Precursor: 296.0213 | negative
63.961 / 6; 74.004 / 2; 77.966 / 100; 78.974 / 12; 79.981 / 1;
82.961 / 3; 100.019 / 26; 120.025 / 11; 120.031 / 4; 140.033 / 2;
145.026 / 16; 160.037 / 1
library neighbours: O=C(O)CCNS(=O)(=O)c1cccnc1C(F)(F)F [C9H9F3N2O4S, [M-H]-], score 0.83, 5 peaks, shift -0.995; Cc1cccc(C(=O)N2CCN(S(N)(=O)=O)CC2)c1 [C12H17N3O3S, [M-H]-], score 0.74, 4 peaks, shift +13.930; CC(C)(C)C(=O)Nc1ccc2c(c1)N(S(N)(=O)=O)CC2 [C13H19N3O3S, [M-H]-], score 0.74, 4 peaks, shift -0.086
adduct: [M-H]-
candidate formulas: C9H13Cl2N3O4 (+0.9 ppm), C10H10F3NO4S (+1.1 ppm), C6H15ClF2N3O2PS (+2.2 ppm), C9H9F2NO8 (-3.5 ppm), C11H9FN3O4P (-9.7 ppm); 58 CHNOPSFCl formulas within 10 ppm
formula: C10H10F3NO4S
smiles: O=C(O)CCNS(=O)(=O)c1ccccc1C(F)(F)F
name: 3-[2-(trifluoromethyl)benzenesulfonamido]propanoic acid
instrument: Bruker timsTOF Pro 2
collision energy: 60 eV
ccs: 153.4
